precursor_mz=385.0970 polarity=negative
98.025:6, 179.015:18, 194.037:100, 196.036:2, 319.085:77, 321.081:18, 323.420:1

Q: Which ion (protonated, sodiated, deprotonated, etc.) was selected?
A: [M+HCOO]-
Q: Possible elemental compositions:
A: C16H18ClFN2O3 (-0.6 ppm), C7H20ClF2N6O3P (-0.9 ppm), C10H16N10S2 (-3.8 ppm), C13H18F2O8 (+5.4 ppm), C14H14F6N2O (-6.6 ppm); 90 CHNOPSFCl formulas within 10 ppm
Q: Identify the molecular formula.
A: C16H18ClFN2O3
Q: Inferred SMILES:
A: C(CNC(=O)C(C)(C)c1ccc(Cl)cc1F)N1C(=O)CCC1=O
Q: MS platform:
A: Bruker timsTOF Pro 2
Q: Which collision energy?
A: 20/40/60 eV combined
Q: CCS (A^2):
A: 181.3
